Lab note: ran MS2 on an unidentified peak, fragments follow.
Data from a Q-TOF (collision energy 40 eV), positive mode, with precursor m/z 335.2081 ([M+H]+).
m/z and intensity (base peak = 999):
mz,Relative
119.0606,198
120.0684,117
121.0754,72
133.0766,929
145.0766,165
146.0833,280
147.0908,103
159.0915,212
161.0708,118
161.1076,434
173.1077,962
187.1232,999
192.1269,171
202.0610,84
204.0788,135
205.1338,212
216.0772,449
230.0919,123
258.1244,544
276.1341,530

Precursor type [M+H]+; M(neutral) = 335.2081 - 1.0073 = 334.2008 Da.
20 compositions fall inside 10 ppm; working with C17H26N4O3 (+1.0 ppm; RDBE 7).
Reading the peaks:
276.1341 C14H18N3O3+, loss of C3H9N
258.1244 C14H16N3O2+, loss of C3H11NO
216.0772 C11H10N3O2+, loss of C6H17NO
187.1232 C12H15N2+, loss of C5H12N2O3
173.1077 C11H13N2+, loss of C6H14N2O3
161.1076 C10H13N2+, loss of C7H14N2O3
133.0766 C8H9N2+, loss of C9H18N2O3
Substructure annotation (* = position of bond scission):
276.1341 *C(=O)NC(=O)CNc1ccccc1N1CCC(O)CC1
258.1244 *C(=O)NC(=O)CNc1ccccc1N1CCC(*)CC1
216.0772 *CCNC(=O)NC(=O)CNc1ccccc1*
187.1232 *CNc1ccccc1N1CCC(*)CC1
Final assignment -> 1-(2-{[2-(4-hydroxypiperidin-1-yl)phenyl]amino}acetyl)-3-propylurea, C17H26N4O3, CCCNC(=O)NC(=O)CNc1ccccc1N1CCC(O)CC1
